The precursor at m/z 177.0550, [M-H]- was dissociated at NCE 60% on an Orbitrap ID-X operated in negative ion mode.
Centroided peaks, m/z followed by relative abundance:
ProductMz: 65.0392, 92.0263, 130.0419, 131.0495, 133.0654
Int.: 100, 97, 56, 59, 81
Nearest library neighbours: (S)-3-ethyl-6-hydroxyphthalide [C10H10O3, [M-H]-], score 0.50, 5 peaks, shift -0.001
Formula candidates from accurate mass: C5H11ClN4O (+0.8 ppm), C8H12F2S (-2.8 ppm), C10H10O3 (-4.0 ppm)
Candidate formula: C10H10O3
Neutral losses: CO2 (carbon dioxide) to 133.0654, CH2O2 (formic acid (or H2O + CO)) to 131.0495
Key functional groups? carboxylic acid; phenol; benzene ring
Any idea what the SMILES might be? O=C(O)C1CC1c1cccc(O)c1
